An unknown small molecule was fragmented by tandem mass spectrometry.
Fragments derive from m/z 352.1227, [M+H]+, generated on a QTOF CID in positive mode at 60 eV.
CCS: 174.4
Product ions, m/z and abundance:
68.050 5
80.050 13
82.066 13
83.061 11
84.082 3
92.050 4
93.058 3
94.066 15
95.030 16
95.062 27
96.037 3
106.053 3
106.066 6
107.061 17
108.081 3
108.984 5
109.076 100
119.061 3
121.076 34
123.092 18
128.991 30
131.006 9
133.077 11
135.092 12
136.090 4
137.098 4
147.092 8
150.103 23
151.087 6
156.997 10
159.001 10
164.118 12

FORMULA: C17H19ClFN3O2
SMILES: Cn1cc(C2CCN(C(=O)COc3ccc(F)c(Cl)c3)CC2)cn1
